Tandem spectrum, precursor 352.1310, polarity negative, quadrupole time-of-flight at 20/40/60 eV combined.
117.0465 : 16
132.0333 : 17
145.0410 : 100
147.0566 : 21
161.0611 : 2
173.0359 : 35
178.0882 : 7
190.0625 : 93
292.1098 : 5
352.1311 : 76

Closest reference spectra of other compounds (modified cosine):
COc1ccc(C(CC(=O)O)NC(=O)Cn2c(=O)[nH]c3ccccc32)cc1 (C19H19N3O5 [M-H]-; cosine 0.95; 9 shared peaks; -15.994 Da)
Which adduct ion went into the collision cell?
[M-H]-
Which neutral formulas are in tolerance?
C12H19N9O2S (+0.1 ppm), C12H24F4NO4P (+1.0 ppm), C15H26F2NO2PS (-2.0 ppm), C19H19N3O4 (+2.0 ppm), C13H28N3O2PS2 (+6.3 ppm); 64 CHNOPSFCl formulas within 10 ppm
What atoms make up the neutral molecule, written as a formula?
C19H19N3O4
Deduce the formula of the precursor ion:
C19H18N3O4-
Peak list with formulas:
190.0625 C9H8N3O2-, 173.0359 C9H5N2O2-, 147.0566 C8H7N2O-, 145.0410 C8H5N2O-, 132.0333 C7H4N2O-
Give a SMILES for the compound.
Cc1ccccc1C(CC(=O)O)NC(=O)Cn1c(=O)[nH]c2ccccc21
Name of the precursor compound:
3-(2-methylphenyl)-3-[2-(2-oxo-2,3-dihydro-1H-1,3-benzodiazol-1-yl)acetamido]propanoic acid
